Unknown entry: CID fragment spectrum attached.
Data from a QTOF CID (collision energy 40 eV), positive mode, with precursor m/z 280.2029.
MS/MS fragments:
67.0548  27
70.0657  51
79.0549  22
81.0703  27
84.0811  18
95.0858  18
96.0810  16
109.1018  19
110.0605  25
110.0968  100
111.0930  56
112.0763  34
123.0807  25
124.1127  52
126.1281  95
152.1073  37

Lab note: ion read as [M+H]+, so M = 280.2029 - 1.0073 = 279.1956 Da.
The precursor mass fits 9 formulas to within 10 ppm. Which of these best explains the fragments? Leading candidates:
C8H25N9S +0.9 ppm, 77%
C15H25N3O2 +3.4 ppm, 100%
C8H22FN9O +8.9 ppm, 88%
Record: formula C15H25N3O2; mass accuracy +3.4 ppm; RDBE 5; chosen by fragment support.
Given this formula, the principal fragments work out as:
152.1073 C9H14NO+, loss of C6H12N2O
126.1281 C8H16N+, loss of C7H10N2O2
124.1127 C8H14N+, loss of C7H12N2O2
112.0763 C6H10NO+, loss of C9H16N2O
111.0930 C6H11N2+, loss of C9H15NO2
110.0968 C7H12N+, loss of C8H14N2O2
70.0657 C4H8N+, loss of C11H18N2O2
Substructures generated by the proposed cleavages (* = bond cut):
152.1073 *C(=O)N1CCCC(C2CC2)C1
126.1281 *N1CCCC(C2CC2)C1
124.1127 *N1CCCC(C2CC2)C1
112.0763 *CC1(CC(N)=O)CC1
The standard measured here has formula C15H25N3O2 and structure NC(=O)CC1(CNC(=O)N2CCCC(C3CC3)C2)CC1.
